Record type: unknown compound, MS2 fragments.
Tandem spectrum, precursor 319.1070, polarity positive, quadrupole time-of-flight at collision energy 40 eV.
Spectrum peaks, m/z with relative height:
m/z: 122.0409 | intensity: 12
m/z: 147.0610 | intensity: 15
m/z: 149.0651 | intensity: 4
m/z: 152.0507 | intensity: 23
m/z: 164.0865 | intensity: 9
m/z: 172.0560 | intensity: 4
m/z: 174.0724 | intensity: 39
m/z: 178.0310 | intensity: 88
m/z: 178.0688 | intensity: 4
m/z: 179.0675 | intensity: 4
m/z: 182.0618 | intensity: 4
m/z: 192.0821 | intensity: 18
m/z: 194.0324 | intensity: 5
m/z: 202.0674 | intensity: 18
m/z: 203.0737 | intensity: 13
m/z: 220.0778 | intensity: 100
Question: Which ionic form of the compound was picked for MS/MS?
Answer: [M+H]+
Question: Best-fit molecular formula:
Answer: C14H14F4N2O2
Question: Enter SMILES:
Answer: Cc1c(F)cc(C(=O)NCC(F)(F)F)cc1NC(=O)C1CC1
Question: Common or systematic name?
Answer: 3-cyclopropaneamido-5-fluoro-4-methyl-N-(2,2,2-trifluoroethyl)benzamide
